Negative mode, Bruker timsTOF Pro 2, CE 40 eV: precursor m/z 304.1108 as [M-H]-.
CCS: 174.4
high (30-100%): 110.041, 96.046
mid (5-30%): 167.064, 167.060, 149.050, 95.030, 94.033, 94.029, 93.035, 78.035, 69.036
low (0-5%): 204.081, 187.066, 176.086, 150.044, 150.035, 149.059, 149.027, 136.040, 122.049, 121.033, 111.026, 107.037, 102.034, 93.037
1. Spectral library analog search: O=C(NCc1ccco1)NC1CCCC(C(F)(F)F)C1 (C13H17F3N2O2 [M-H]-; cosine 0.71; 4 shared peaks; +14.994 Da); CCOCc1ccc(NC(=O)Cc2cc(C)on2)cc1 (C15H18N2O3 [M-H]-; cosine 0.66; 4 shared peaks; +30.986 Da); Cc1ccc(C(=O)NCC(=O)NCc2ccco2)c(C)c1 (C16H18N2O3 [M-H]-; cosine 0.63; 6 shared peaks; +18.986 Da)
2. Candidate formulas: C15H16FN3O3 (+1.7 ppm), C12H17F2N3O4 (-2.1 ppm), C18H15N3O2 (+5.4 ppm); 41 CHNOPSFCl formulas within 10 ppm
3. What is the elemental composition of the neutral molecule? C15H16FN3O3
4. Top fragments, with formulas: 167.064 C8H8FN2O-, 136.040 C7H6NO2-, 110.041 C6H5FN-, 95.030 C6H4F-, 94.029 C5H4NO-, 93.035 C6H5O-, 78.035 C5H4N-, 69.036 C4H5O-
5. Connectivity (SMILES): CNC(=O)NC(=O)CN(Cc1ccco1)c1cccc(F)c1
6. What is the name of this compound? 1-{2-[(3-fluorophenyl)[(furan-2-yl)methyl]amino]acetyl}-3-methylurea
